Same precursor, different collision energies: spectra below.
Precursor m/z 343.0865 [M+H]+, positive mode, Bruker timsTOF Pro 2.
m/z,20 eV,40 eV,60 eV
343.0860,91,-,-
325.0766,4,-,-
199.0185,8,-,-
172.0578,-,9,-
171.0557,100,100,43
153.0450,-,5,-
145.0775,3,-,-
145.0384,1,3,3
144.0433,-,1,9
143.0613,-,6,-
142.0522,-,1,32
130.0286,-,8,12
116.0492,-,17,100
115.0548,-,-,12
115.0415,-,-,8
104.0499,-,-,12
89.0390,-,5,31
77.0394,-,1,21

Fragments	171.0557 C10H7N2O+, 77.0394 C6H5+
Formula	C16H14N4O3S
Smiles	c1cccc(-n2nccc2C(=O)Nc2nc(C)c(C(=O)OC)s2)c1
Name	methyl 4-methyl-2-(1-phenyl-1H-pyrazole-5-amido)-1,3-thiazole-5-carboxylate
